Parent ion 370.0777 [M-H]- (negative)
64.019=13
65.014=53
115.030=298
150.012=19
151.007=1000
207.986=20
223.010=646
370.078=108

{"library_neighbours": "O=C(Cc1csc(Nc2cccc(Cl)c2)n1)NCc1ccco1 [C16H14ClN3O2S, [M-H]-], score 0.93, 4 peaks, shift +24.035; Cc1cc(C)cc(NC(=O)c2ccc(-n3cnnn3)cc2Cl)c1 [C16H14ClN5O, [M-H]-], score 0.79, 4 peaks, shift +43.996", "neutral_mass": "371.0859", "candidate_formulas": "C13H20Cl2F5NO (+2.1 ppm), C19H18ClN3OS (-2.5 ppm), C14H21ClF2NO4P (-4.0 ppm); 61 CHNOPSFCl formulas within 5 ppm", "formula": "C19H18ClN3OS", "smiles": "O=C(Cc1csc(Nc2cccc(Cl)c2)n1)NCCc1ccccc1", "instrument": "Orbitrap ID-X, MSn scans merged into one pseudo-MS2", "collision_energy": "merged NCE 20/30/40/60"}
